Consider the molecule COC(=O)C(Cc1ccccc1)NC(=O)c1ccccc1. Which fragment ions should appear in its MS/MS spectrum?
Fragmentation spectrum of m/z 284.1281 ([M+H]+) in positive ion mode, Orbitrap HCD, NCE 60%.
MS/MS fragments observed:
intense (> 30 %): 105.0333; 95.0489. moderate (5–30 %): 77.0384; 53.0385.
